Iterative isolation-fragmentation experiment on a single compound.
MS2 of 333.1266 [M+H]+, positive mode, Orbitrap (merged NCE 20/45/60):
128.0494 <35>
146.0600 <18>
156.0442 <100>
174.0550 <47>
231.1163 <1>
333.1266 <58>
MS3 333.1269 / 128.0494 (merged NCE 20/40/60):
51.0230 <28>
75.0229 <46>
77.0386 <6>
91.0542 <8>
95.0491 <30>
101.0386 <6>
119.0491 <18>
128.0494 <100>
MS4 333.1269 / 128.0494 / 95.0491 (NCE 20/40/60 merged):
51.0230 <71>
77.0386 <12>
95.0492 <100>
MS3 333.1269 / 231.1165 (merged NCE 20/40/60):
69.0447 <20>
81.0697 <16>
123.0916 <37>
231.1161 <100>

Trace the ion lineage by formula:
C17H21N2O3S+, minus C8H15NO3S gives C9H6N+
Anyone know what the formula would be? C17H20N2O3S. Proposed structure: CS(=O)(=O)C1CCCN(C(=O)c2cccc3cccnc23)CC1.
